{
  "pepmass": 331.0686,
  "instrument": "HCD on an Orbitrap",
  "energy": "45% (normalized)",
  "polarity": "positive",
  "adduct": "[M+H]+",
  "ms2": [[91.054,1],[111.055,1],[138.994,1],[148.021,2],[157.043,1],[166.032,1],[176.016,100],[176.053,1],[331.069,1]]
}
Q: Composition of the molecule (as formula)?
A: C15H14N4OS2
Q: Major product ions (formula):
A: 176.016 C9H6NOS+
Q: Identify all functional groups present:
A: amide; thioether; benzene ring; pyrazole; thiazole
Q: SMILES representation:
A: Cc1nc2ccc(C(=O)Nc3c4c(nn3C)CSC4)cc2s1
